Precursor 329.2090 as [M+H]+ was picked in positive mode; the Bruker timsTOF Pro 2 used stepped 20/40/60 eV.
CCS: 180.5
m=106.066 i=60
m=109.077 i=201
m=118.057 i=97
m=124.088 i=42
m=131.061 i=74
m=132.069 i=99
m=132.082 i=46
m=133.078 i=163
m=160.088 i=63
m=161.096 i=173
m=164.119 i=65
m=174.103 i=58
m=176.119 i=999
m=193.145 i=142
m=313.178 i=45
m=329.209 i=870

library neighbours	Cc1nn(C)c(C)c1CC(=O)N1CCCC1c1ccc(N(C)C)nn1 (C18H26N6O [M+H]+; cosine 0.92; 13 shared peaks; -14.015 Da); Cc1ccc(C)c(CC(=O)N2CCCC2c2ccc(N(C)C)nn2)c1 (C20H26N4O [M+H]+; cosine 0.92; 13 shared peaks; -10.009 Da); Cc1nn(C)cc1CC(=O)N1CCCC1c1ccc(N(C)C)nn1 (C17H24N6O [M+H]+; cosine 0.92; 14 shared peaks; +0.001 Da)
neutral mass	328.2012
formula	C17H24N6O
fragments	193.145 C10H17N4+; 176.119 C10H14N3+; 133.078 C8H9N2+; 132.069 C8H8N2+; 109.077 C6H9N2+
smiles	n1cc(CC(=O)N2CCCC2c2ccc(N(C)C)nn2)c(C)n1C
